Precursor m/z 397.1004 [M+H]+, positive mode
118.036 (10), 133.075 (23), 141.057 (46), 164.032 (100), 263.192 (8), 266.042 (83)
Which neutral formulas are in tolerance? C18H15F3N2O5 (-0.5 ppm), C21H17ClF4O (+6.9 ppm), C20H17F4O2P (+7.3 ppm), C11H25ClN2O9S (-9.6 ppm); 210 CHNOPSFCl formulas within 10 ppm
Formula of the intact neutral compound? C18H15F3N2O5
Formula, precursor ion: C18H16F3N2O5+
Resolved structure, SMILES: O(c1ccc(C(=O)N2CCOC(C(=O)O)C2)cc1)c1ccc(C(F)(F)F)cn1
Name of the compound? 4-(4-{[5-(trifluoromethyl)pyridin-2-yl]oxy}benzoyl)morpholine-2-carboxylic acid
Which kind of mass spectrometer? Bruker timsTOF Pro 2
Which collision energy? 60 eV
Collision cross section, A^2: 211.1
